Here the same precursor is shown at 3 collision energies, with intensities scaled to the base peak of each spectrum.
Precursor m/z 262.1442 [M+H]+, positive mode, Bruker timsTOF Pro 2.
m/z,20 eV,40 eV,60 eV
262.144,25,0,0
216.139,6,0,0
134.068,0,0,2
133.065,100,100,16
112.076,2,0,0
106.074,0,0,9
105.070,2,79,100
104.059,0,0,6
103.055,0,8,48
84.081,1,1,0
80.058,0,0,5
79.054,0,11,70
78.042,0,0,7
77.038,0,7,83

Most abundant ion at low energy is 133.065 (C9H9O+); at high energy it is 105.070 (C8H9+).
{"formula": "C15H19NO3", "smiles": "Cc1cc(C(=O)N2CCC(C)(C(=O)O)C2)ccc1C"}
